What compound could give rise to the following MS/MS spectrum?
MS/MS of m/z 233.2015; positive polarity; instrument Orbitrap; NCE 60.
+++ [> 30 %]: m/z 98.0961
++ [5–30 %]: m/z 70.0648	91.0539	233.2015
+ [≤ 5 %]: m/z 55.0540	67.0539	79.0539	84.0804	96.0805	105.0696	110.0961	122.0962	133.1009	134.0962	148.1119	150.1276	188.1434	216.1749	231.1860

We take [M+H]+, so the intact neutral weighs 233.2015 - 1.0073 = 232.1942 Da.
Q: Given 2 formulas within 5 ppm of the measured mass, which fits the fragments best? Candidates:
C15H24N2 +1.2 ppm, 100%
C12H25FN2O -3.7 ppm, 80%
In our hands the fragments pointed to C15H24N2: +1.2 ppm, RDBE 5.
Observed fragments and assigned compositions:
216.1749 C15H22N+, loss of ammonia (H3N)
122.0962 C8H12N+, loss of C7H13N
105.0696 C8H9+, loss of C7H16N2
98.0961 C6H12N+, loss of C9H13N
96.0805 C6H10N+, loss of C9H15N
91.0539 C7H7+, loss of C8H18N2
84.0804 C5H10N+, loss of C10H15N; tetrahydropyridinium (piperidine type)
70.0648 C4H8N+, loss of C11H17N
Explained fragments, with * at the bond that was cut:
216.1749 *CCCC1=CC2CC(CN3CCCCC23)C1*
98.0961 *CN1CCCCC1*
84.0804 *C1CCCCN1*
Compound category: Lupin alkaloids / Aloperine and related alkaloids
The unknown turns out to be Aloperine; its formula is C15H24N2 and its SMILES is C1=C2CCCNC2C2CC1C1CCCCN1C2.
Can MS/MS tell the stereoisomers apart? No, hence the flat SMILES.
